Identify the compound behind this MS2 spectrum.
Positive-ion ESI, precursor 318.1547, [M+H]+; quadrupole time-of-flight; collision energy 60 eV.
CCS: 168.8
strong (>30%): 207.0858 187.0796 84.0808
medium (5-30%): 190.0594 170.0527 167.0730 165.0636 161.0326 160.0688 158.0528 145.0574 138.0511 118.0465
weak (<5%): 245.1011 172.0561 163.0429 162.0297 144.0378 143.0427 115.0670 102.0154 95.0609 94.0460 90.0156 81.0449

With [M+H]+ as the ion type, we get M = 318.1547 - 1.0073 = 317.1474.
10 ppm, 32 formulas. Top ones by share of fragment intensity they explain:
C9H20N9O2P -1.1 ppm, 95%
C13H18F3N5O +3.4 ppm, 99%
C13H21F2N5S -3.6 ppm, 87%
C16H17F2N5 +7.0 ppm, 88%
C13H18F3N5O accounts for the largest share of fragment intensity and is selected (+3.4 ppm, RDBE 6).
Interpretation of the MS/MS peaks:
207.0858 C7H10F3N4+, loss of C6H9NO
167.0730 C7H8FN4+, loss of C6H11F2NO
161.0326 C6H4F3N2+, loss of C7H15N3O
158.0528 C6H6F2N3+, loss of C7H13FN2O
84.0808 C5H10N+, loss of C8H9F3N4O
Solution: 3-{[4-(dimethylamino)-6-(trifluoromethyl)pyrimidin-2-yl]amino}azepan-2-one (C13H18F3N5O), SMILES CN(C)c1cc(C(F)(F)F)nc(NC2CCCCNC2=O)n1.
